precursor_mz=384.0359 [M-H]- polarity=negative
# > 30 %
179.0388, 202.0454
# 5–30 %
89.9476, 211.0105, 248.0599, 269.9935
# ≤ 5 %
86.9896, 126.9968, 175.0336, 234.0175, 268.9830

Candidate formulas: C14H16ClN5O2S2 (-0.6 ppm), C16H11ClF3N3O3 (-2.4 ppm), C11H14ClF6N3OS (-4.8 ppm); 187 CHNOPSFCl formulas within 10 ppm. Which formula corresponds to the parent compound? C14H16ClN5O2S2. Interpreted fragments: 269.9935 C10H9ClN3S2-. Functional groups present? amide; imide; aniline nitrogen; urea; thioether; benzene ring; aryl chloride. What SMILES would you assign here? Cc1cc(C)c(Nc2nnc(SCCC(=O)NC(N)=O)s2)c(Cl)c1. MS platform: Bruker timsTOF Pro 2. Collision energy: 40 eV. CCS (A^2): 183.2.
